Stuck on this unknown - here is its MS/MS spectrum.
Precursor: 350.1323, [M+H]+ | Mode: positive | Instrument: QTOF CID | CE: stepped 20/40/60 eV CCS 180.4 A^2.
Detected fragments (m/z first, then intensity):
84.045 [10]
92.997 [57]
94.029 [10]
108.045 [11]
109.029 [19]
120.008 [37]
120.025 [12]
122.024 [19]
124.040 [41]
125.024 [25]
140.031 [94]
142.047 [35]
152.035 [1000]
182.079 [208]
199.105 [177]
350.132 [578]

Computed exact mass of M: 349.1238. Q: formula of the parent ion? C17H18F2N3O3+. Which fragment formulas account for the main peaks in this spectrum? 199.105 C10H13F2N2+; 182.079 C10H10F2N+; 152.035 C7H6NO3+; 140.031 C7H4F2N+; 92.997 C5HO2+. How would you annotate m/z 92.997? C5HO2+. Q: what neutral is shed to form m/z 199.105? C7H5NO3. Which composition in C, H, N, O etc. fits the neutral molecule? C17H17F2N3O3. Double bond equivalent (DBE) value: 10. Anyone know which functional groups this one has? amide, methoxy, aniline nitrogen, benzene ring, pyridine, pyrrolidine, aryl fluoride. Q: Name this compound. N-[1-(2,6-difluorophenyl)pyrrolidin-3-yl]-4-methoxy-6-oxo-1,6-dihydropyridine-3-carboxamide. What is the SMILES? COc1cc(=O)[nH]cc1C(=O)NC1CCN(c2c(F)cccc2F)C1.
